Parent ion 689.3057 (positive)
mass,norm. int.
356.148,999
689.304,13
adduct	[2M+Na]+
formula	C18H23NO5
instrument	Bruker timsTOF Pro 2
collision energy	stepped 20/40/60 eV
ccs	252.5
